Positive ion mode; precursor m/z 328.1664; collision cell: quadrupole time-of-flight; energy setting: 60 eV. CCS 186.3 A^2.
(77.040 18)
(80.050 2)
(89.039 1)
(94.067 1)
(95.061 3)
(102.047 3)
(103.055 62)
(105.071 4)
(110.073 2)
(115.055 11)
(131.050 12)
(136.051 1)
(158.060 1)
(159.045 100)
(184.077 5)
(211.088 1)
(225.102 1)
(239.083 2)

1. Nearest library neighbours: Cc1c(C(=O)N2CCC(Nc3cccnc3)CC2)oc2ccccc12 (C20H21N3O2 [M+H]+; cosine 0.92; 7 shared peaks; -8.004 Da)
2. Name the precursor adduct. [M+H]+
3. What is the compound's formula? C18H21N3O3
4. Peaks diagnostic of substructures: 77.040 = phenyl
5. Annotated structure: COCCn1nc(C)c(NC(=O)c2oc3ccccc3c2C)c1C
